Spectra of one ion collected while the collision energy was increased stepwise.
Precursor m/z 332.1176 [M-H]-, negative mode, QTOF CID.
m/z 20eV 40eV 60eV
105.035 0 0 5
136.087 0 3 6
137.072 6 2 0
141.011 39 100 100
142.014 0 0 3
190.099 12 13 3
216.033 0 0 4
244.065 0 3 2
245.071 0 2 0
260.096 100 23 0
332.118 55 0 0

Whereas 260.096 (C14H15ClN3-) is the most intense fragment under gentle conditions, 141.011 (C7H6ClO-) prevails under harsh ones.
formula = C17H20ClN3O2
smiles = Clc1ccc(OC(C)C(=O)Nc2c3c(nn2C)CCC3)cc1C
